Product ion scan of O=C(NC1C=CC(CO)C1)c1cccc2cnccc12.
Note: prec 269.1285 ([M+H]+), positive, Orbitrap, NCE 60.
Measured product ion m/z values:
strong (>30%): 130.065 [C9H8N+] 173.071 [C10H9N2O+]
medium (5-30%): 129.057 [C9H7N+] 146.060 155.060 [C10H7N2+] 156.044 [C10H6NO+] 158.060 [C10H8NO+]
weak (<5%): 44.013 [CH2NO+] 79.054 [C6H7+] 103.054 128.049 [C9H6N+] 156.056
